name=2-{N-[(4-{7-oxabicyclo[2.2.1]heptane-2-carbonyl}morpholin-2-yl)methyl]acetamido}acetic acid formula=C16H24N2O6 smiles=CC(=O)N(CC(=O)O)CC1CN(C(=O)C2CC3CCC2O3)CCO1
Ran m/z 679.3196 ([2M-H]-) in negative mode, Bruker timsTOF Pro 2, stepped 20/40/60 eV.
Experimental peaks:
S (over 30%): 339.1570 [C16H23N2O6-]. M (5 to 30%): 297.1455 [C14H21N2O5-]. W (up to 5%): 141.0553 [C7H9O3-].
Ion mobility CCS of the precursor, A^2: 263.7
